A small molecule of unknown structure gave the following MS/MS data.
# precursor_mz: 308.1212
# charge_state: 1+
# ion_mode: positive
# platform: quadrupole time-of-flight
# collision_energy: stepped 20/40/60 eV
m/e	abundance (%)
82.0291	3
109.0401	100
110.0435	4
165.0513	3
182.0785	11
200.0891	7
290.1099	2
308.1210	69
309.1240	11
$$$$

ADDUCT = [M+H]+
FORMULA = C15H15F2N3O2
SMILES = Cc1[nH]ncc1C(=O)N1CC(O)CC1c1cc(F)ccc1F
